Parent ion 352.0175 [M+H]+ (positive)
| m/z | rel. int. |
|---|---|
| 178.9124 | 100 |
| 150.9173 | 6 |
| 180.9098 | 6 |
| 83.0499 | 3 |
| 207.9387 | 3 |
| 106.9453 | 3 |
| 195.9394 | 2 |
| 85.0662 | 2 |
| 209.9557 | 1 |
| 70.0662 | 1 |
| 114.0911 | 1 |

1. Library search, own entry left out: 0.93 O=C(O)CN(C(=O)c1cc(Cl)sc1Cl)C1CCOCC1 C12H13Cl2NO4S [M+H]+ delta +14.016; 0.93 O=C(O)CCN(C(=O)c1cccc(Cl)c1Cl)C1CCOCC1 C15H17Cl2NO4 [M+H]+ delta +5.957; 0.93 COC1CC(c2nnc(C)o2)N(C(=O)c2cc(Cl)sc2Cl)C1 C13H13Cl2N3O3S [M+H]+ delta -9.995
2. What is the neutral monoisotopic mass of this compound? 351.0099
3. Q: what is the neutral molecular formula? C13H15Cl2NO4S
4. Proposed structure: O=C(O)CCN(C(=O)c1cc(Cl)sc1Cl)C1CCOCC1
5. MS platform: Bruker timsTOF Pro 2
6. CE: 40 eV
7. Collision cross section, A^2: 172.1
